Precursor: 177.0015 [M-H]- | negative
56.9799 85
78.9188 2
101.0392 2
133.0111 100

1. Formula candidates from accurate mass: C9H6O2S (-0.4 ppm), C4H7ClN4S (+4.4 ppm)
2. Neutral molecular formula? C9H6O2S
3. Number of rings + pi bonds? 7
4. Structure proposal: O=C(O)c1cc2ccccc2s1
5. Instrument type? Orbitrap ID-X
6. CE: NCE 60
